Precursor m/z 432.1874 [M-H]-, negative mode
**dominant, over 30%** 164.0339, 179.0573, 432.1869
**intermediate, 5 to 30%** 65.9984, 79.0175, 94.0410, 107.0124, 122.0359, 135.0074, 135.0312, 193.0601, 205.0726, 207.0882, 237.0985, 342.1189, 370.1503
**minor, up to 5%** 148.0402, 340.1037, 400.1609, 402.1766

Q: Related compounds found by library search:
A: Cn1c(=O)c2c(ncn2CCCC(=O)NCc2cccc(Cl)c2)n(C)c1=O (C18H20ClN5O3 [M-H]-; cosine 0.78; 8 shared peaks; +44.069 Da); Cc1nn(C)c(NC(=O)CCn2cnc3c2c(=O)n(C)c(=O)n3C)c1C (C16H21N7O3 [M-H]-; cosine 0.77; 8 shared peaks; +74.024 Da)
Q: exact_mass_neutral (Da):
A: 433.1961
Q: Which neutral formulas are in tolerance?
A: C12H30F2N9O2PS (-0.5 ppm), C16H32FNO11 (-2.9 ppm), C20H27N5O6 (-3.4 ppm), C21H25F2N5O3 (+4.9 ppm); 61 CHNOPSFCl formulas within 5 ppm
Q: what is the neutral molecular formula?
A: C20H27N5O6
Q: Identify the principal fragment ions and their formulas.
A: 370.1503 C18H20N5O4-, 207.0882 C9H11N4O2-, 179.0573 C7H7N4O2-
Q: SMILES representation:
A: OCC(Nc1nc2c(c(=O)n(C)c(=O)n2C)n1CCOC)c1ccc(OC)c(OC)c1
Q: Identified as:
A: Sdz mks 492
Q: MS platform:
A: Orbitrap ID-X, MSn scans merged into one pseudo-MS2
Q: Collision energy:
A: merged NCE 20/30/40/60
